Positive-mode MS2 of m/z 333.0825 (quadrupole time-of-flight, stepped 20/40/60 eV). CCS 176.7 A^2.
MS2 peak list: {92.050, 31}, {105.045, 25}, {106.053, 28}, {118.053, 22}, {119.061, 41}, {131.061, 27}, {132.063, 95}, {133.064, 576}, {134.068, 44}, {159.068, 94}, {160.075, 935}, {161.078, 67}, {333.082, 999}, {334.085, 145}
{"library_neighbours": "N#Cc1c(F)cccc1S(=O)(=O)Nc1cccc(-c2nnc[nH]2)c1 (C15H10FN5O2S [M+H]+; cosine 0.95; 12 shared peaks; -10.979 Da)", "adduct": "[M+H]+", "neutral_mass": "332.0743", "candidate_formulas": "C7H15ClF2N8OS (+1.8 ppm), C15H13FN4O2S (+2.7 ppm), C9H15F3N4O4S (-4.2 ppm), C13H15F2N2O4P (+4.4 ppm), C15H10F2N4O3 (+9.4 ppm); 90 CHNOPSFCl formulas within 10 ppm", "formula": "C15H13FN4O2S", "fragments": "92.050 C6H6N+", "smiles": "c1(-c2nnc[nH]2)cccc(NS(=O)(=O)c2cccc(C)c2F)c1", "name": "2-fluoro-3-methyl-N-[3-(4H-1,2,4-triazol-3-yl)phenyl]benzene-1-sulfonamide"}
